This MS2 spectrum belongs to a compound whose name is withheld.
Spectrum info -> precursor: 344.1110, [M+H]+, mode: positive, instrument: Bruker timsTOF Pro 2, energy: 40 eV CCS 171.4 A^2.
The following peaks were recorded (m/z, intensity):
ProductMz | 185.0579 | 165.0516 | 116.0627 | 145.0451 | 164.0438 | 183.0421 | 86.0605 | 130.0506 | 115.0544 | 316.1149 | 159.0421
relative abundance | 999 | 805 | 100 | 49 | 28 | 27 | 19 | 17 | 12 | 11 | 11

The [M+H]+ assignment implies a neutral mass of 344.1110 - 1.0073 = 343.1037 Da.
Mass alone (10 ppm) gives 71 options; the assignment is C16H16F3NO4, error +1.7 ppm, RDBE 8.
So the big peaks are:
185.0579 C10H8F3+, loss of C6H9NO4
145.0451 C10H6F+, loss of C6H11F2NO4
Fragment-to-structure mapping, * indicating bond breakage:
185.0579 *C1(c2cccc(C(F)(F)F)c2)CC1
Spectrum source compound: O=C(O)C1CN(C(=O)C2(c3cccc(C(F)(F)F)c3)CC2)CCO1, C16H16F3NO4.
